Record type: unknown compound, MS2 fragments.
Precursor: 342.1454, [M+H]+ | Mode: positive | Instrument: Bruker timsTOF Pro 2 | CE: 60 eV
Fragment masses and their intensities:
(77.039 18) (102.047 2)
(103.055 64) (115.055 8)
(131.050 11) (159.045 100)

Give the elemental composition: C18H19N3O4. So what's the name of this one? 5-[(2R,4R)-4-methoxy-1-(3-methyl-1-benzofuran-2-carbonyl)pyrrolidin-2-yl]-3-methyl-1,2,4-oxadiazole. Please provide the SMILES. COC1CC(c2nc(C)no2)N(C(=O)c2oc3ccccc3c2C)C1.
